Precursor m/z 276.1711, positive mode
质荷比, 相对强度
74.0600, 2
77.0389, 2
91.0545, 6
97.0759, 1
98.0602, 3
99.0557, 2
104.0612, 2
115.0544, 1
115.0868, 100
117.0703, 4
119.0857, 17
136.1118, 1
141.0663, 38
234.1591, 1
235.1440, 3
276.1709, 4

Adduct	[M+H]+
Formula	C15H21N3O2
Diagnostic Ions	91.0545 = benzyl/tropylium
Smiles	C1(NC(C)=O)CN(C(=O)NCCc2ccc(C)cc2)C1
Name	3-acetamido-N-[2-(4-methylphenyl)ethyl]azetidine-1-carboxamide
Instrument	Bruker timsTOF Pro 2
Collision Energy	20/40/60 eV combined
Ccs	162.6
